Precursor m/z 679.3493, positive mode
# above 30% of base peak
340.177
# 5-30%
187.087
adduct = [2M+H]+
formula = C18H21N5O2
fragments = 340.177 C18H22N5O2+; 187.087 C11H11N2O+
smiles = COc1ccc(-n2cc(CNC3CC(O)C3n3cccn3)cn2)cc1
instrument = Bruker timsTOF Pro 2
collision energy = 20 eV
